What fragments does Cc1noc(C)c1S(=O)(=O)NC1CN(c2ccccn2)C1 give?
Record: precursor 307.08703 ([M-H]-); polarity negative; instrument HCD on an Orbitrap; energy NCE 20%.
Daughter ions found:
strong (>30%): 307.08662 [C13H15N4O3S-]
medium (5-30%): 201.03333 [C7H9N2O3S-]
weak (<5%): 212.04939 [C8H10N3O2S-]
